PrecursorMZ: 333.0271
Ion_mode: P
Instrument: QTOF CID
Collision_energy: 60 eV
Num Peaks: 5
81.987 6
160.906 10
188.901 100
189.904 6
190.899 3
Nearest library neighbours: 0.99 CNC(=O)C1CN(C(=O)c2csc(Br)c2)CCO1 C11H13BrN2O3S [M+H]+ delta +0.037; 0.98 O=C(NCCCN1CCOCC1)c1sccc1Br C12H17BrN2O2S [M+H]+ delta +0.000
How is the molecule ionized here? [M+H]+
Mass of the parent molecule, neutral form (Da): 332.0194
What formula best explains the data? C12H17BrN2O2S
Please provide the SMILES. O=C(NCCCN1CCOCC1)c1csc(Br)c1
